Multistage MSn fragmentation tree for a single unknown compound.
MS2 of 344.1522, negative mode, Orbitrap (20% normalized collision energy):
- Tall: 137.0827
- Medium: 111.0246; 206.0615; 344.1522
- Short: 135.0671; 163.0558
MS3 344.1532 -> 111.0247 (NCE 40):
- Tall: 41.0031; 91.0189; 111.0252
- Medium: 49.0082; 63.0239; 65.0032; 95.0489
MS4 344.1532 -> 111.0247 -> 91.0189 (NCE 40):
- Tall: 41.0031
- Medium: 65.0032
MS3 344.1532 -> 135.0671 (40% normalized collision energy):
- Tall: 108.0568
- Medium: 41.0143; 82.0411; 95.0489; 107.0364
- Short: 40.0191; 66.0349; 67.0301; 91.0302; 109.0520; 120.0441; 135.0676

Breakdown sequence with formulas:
C17H19FN5O2- -(C11H15N5O)-> C6H4FO- -(FH)-> C6H3O-
C17H19FN5O2- -(C11H12FNO2)-> C6H7N4-
1. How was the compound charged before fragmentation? [M-H]-
2. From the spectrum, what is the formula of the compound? C17H20FN5O2
3. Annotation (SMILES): Cc1nc2n(n1)CCN(C(=O)NC1CCCOc3cc(F)ccc31)C2
